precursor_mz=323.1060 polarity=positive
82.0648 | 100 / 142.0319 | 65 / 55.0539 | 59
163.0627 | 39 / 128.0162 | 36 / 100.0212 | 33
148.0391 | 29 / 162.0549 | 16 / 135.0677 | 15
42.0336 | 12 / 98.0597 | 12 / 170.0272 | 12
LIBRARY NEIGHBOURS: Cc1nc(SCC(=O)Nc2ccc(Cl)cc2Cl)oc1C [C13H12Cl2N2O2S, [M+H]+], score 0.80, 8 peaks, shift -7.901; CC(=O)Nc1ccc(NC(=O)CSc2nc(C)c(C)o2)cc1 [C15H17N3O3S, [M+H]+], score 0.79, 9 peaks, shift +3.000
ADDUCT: [M+H]+
FORMULA: C15H18N2O4S
PRECURSOR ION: C15H19N2O4S+
FRAGMENTS: 163.0627 C9H9NO2+, 142.0319 C6H8NOS+, 128.0162 C5H6NOS+
RDBE: 8
SMILES: COc1ccc(NC(=O)CSc2nc(C)c(C)o2)cc1OC
INSTRUMENT: Orbitrap ID-X
COLLISION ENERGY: NCE 60
